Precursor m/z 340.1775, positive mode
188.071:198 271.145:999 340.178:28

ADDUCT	[M+H]+
CANDIDATE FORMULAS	C12H27Cl2N7 (-0.8 ppm), C10H23ClFN9O (+1.2 ppm), C18H21N5O2 (+2.1 ppm), C17H26ClN3O2 (-3.3 ppm); 33 CHNOPSFCl formulas within 10 ppm
FORMULA	C18H21N5O2
FRAGMENTS	271.145 C16H19N2O2+, 188.071 C11H10NO2+
GROUPS	amide, lactam, benzene ring, pyrrolidine
SMILES	O=C1CCCN1c1ccc(C(=O)N2CCCC2Cn2ccnn2)cc1
INSTRUMENT	Bruker timsTOF Pro 2
COLLISION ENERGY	20 eV
CCS	174.4
